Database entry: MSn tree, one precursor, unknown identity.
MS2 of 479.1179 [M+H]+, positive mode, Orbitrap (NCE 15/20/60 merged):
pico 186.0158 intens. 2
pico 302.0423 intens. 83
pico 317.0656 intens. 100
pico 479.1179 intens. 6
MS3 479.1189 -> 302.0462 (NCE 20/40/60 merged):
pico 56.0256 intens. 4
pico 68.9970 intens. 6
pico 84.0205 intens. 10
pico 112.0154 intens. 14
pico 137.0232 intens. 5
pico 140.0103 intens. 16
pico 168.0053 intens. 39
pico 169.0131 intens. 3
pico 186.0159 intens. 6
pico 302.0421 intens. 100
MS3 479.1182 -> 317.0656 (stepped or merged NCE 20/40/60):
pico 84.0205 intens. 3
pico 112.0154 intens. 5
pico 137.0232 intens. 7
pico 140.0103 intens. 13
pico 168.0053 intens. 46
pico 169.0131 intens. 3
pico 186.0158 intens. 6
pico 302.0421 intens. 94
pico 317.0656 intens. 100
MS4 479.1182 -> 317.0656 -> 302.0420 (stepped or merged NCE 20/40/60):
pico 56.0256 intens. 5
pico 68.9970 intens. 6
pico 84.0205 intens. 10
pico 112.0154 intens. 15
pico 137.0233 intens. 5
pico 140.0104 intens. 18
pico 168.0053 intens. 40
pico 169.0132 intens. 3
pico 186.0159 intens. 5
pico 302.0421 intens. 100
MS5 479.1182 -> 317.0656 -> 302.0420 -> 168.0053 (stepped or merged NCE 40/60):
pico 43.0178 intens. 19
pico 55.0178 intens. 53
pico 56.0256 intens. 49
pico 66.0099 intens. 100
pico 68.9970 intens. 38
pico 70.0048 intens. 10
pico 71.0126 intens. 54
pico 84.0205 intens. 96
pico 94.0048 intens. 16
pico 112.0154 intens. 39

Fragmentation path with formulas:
C22H23O12+ -(C6H10O5)-> C16H13O7+ -(CH3)-> C15H10O7+
What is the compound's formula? C22H22O12. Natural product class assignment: Shikimates and Phenylpropanoids / Flavonoids. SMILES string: COc1c(OC2OC(CO)C(O)C(O)C2O)cc2oc(-c3ccc(O)c(O)c3)cc(=O)c2c1O. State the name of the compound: Nepitrin.
